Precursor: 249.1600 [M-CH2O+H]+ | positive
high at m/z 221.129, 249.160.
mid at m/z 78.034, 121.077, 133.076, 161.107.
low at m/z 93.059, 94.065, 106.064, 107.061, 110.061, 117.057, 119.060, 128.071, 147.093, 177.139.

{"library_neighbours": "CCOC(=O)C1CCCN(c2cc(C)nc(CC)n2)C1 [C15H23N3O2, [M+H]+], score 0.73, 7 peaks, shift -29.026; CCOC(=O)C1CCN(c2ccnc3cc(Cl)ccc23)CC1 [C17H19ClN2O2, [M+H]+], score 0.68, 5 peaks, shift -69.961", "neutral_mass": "278.1630", "candidate_formulas": "C15H22N2O3 (+0.9 ppm), C8H22N8OS (-1.6 ppm), C14H27ClO3 (-5.7 ppm); 13 CHNOPSFCl formulas within 10 ppm", "formula": "C15H22N2O3", "fragments": "221.129 C12H17N2O2+, 161.107 C10H13N2+, 133.076 C8H9N2+", "smiles": "CCOCc1ccccc1CNC(=O)C1CC(O)CN1", "instrument": "Bruker timsTOF Pro 2", "collision_energy": "stepped 20/40/60 eV", "ccs": "153.7"}
